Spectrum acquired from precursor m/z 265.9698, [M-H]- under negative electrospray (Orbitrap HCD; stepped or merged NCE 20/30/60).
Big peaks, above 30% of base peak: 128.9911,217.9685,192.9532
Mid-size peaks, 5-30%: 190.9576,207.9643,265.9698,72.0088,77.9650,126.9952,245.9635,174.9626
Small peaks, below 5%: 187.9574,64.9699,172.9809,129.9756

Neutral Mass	266.9768
Precursor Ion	C8H6ClFNO4S-
Fragments	245.9635 C8H5ClNO4S-, 217.9685 C7H5ClNO3S-, 207.9643 C6H4ClFNO2S-, 192.9532 C6H3ClFO2S-, 174.9626 C6H4ClO2S-, 128.9911 C6H3ClF-, 77.9650 NO2S-, 72.0088 C2H2NO2-
Neutral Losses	FH (hydrogen fluoride) to 245.9635
Formula	C8H7ClFNO4S
Rdbe	5
Groups	carboxylic acid; sulfonamide; benzene ring; aryl fluoride; aryl chloride
Smiles	O=S(=O)(NCC(=O)O)c1cc(Cl)ccc1F
